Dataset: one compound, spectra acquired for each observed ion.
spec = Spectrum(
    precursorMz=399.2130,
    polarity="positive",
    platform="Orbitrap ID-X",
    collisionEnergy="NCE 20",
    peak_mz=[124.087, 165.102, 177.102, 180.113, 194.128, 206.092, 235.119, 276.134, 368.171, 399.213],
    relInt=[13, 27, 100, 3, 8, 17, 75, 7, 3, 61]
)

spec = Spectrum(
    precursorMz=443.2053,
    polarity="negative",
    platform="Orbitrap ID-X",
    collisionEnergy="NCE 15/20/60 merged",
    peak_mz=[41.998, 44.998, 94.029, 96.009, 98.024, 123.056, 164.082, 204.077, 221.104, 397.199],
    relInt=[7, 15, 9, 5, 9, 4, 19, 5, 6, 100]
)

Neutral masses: 398.2057 from 399.2130 as [M+H]+; 398.2071 from 443.2053 as [M+HCOO]-.
Question: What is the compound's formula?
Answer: C20H26N6O3
Question: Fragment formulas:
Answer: from the [M+H]+ precursor, 235.119 C11H15N4O2+; 206.092 C10H12N3O2+; 177.102 C10H13N2O+; 165.102 C9H13N2O+; 124.087 C6H10N3+
Question: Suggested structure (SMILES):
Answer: CN1C(=O)CC(C(=O)NCc2cccnc2N2CCOCC2)C1c1nccn1C
